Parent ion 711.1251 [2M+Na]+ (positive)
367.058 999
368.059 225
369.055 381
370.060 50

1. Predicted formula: C16H13ClN4O3
2. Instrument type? Bruker timsTOF Pro 2
3. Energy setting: stepped 20/40/60 eV
4. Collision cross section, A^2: 238.9
